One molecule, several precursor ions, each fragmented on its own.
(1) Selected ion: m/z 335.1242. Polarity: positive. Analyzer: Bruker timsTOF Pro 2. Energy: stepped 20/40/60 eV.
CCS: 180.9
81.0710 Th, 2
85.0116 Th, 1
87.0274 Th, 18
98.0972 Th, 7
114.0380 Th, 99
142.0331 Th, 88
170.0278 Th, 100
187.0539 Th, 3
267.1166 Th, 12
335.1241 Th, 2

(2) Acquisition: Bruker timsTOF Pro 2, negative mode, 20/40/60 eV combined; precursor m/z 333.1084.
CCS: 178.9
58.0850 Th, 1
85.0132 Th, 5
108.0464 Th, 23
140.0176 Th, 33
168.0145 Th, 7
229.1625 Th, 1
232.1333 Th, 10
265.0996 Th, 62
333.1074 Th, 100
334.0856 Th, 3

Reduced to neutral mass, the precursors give 334.1169 from 335.1242 as [M+H]+; 334.1157 from 333.1084 as [M-H]-.
Q: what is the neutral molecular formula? C14H20F2N2O3S. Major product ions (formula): from the [M+H]+ precursor, 267.1166 C13H19N2O2S+, 187.0539 C7H11N2O2S+, 98.0972 C6H12N+. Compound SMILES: FC(F)OC1CCC(NC(=O)Cn2c(C)c(C)sc2=O)CC1.
